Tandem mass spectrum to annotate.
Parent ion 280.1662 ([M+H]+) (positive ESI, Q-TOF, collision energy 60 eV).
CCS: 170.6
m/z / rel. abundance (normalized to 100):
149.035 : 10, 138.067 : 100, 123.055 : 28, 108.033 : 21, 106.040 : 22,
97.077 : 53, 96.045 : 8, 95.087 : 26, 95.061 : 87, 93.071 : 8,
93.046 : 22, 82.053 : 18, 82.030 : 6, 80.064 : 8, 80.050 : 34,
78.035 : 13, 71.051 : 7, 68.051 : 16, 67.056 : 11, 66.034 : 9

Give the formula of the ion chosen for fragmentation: C14H22N3O3+. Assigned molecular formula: C14H21N3O3. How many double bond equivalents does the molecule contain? 6. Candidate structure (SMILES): CCC1OCCCC1C(=O)Nc1cc(C(N)=O)n(C)c1.
